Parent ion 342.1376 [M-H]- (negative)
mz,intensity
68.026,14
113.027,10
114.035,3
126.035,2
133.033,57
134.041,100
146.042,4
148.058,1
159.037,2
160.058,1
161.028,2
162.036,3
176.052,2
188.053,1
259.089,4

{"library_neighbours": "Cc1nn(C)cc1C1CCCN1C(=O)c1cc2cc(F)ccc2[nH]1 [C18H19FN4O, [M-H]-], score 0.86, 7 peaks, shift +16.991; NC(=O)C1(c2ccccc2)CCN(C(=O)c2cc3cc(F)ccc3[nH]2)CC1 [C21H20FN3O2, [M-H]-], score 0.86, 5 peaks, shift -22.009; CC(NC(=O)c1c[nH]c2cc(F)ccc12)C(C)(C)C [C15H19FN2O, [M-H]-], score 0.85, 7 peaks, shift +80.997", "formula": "C17H18FN5O2", "fragments": "259.089 C14H12FN2O2-, 162.036 C9H5FNO-, 146.042 C9H5FN-, 134.041 C8H5FN-, 133.033 C8H4FN-, 68.026 C2H2N3-", "smiles": "O=C(c1cc2cc(F)ccc2[nH]1)N1CCCC(O)(Cn2ccnn2)C1", "instrument": "Bruker timsTOF Pro 2", "collision_energy": "60 eV", "ccs": "176.5"}
